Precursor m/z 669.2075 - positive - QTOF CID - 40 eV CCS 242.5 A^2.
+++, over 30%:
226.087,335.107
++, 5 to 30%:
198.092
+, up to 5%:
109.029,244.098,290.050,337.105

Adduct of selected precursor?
[2M+H]+
Top-ranked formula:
C16H18N2O4S
Putative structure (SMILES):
CCNS(=O)(=O)c1ccc2c(c1)N(C(=O)c1ccoc1C)CC2
